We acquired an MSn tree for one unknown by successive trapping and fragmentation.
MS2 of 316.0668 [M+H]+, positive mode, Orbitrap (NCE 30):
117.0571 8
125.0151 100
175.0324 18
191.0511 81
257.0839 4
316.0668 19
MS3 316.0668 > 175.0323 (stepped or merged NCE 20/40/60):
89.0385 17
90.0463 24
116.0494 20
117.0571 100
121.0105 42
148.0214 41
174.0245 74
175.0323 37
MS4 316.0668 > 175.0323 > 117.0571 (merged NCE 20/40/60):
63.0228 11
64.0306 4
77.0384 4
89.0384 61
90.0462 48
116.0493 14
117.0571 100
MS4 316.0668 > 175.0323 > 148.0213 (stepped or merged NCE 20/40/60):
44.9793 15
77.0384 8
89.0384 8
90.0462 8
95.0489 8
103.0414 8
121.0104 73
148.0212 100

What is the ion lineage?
C16H15ClN3S+ -(C7H8ClN)-> C9H7N2S+ -(CHN)-> C8H6NS+
Q: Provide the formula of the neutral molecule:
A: C16H14ClN3S
Q: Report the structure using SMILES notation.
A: Nn1cc(-c2ccccc2)nc1SCc1ccccc1Cl
